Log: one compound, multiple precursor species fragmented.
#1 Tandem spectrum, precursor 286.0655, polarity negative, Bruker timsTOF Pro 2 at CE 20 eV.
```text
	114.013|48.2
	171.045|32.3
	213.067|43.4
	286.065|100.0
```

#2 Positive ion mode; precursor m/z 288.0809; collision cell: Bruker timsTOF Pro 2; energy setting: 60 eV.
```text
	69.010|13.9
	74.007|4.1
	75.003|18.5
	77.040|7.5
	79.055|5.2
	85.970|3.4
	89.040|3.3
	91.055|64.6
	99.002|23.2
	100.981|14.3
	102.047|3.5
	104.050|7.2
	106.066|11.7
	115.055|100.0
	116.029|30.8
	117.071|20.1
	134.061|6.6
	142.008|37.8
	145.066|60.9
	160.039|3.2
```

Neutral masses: 287.0728 from 286.0655 as [M-H]-; 287.0736 from 288.0809 as [M+H]+.
Formula: C14H13N3O2S
Fragments: from the [M-H]- precursor, 171.045 C11H7O2-; 114.013 C3H4N3S-
Smiles: Cc1ccc2occ(CC(=O)Nc3nnc(C)s3)c2c1
